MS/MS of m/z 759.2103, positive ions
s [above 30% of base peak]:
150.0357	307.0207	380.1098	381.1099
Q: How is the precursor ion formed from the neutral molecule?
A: [2M+H]+
Q: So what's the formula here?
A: C17H18FN3O4S
Q: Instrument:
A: Bruker timsTOF Pro 2
Q: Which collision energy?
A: stepped 20/40/60 eV
Q: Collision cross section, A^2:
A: 238.7
